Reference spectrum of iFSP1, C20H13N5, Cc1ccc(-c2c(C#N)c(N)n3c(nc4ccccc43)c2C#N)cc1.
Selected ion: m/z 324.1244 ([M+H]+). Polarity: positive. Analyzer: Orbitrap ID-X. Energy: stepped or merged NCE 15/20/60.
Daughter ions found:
mass	65.0385	92.0493	157.0632	180.0556	183.0664	207.0665	258.1023	270.1024	282.0902	297.1134	308.0937	324.1247
Abundance	5	9	11	4	6	5	7	7	8	6	5	100
ion	-	-	-	-	-	C12H7N4+	-	C18H12N3+	C18H10N4+	C19H13N4+	C19H10N5+	C20H14N5+
